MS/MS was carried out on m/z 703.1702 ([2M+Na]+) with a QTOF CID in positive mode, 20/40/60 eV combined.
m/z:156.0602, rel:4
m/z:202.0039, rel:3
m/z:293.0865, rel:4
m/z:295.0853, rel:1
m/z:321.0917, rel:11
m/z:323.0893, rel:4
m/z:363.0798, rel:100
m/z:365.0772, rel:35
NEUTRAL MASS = 340.0902
FORMULA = C15H15ClF2N4O
PRECURSOR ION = C30H30Cl2F4N8NaO2+
